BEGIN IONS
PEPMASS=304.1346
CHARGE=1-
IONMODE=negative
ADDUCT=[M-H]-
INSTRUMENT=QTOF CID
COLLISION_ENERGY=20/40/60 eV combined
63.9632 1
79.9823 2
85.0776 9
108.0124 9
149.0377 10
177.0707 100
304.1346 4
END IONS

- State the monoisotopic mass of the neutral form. 305.1409
- Which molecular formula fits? C12H23N3O4S
- Can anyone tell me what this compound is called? 4-(ethanesulfonyl)-N-(oxan-4-yl)piperazine-1-carboxamide
- Assigned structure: CCS(=O)(=O)N1CCN(C(=O)NC2CCOCC2)CC1
